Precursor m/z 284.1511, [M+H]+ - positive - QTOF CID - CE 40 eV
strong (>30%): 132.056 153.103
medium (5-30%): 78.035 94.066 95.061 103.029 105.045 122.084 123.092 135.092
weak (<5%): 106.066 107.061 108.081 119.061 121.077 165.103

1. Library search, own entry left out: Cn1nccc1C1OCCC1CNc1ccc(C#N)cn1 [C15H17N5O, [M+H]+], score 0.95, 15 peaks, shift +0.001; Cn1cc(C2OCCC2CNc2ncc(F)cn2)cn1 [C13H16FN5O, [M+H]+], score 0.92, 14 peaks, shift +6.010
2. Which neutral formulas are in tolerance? C15H17N5O (+1.8 ppm), C9H19F2N5O3 (-6.3 ppm), C10H17F4N5 (+6.4 ppm), C12H23F2NO2S (+7.3 ppm), C9H22ClN5O3 (+9.6 ppm); 16 CHNOPSFCl formulas within 10 ppm
3. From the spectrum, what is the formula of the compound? C15H17N5O
4. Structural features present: nitrile, pyridine, pyrazole
5. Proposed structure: Cn1nccc1C1OCCC1CNc1ncccc1C#N
